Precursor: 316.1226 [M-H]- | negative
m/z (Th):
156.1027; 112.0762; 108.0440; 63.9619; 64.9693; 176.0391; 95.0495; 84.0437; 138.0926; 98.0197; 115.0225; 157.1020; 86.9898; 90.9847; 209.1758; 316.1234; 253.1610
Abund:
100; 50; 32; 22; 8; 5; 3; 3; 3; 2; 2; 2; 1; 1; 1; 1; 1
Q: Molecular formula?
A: C14H23NO5S
Q: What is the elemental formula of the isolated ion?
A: C14H22NO5S-
Q: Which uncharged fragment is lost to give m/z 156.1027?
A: C6H8O3S
Q: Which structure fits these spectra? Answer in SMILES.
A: CC1(NC(=O)C2CCS(=O)(=O)CC2)CCCCC1C(=O)O
Q: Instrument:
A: Bruker timsTOF Pro 2
Q: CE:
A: 60 eV
Q: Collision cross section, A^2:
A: 185.5
